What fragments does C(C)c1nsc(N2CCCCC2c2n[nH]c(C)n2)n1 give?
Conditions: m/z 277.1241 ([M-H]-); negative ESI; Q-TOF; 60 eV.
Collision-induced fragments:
Mass & Abund & Annotation \\
86.0070 & 14 &  \\
91.0301 & 10 & C5H3N2- \\
95.0489 & 100 & C4H5N3- \\
96.0567 & 18 & C4H6N3- \\
121.0636 & 8 & C6H7N3- \\
132.0560 & 59 & C7H6N3- \\
136.0868 & 8 & C7H10N3- \\
148.0872 & 24 & C8H10N3- \\
CCS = 170.9
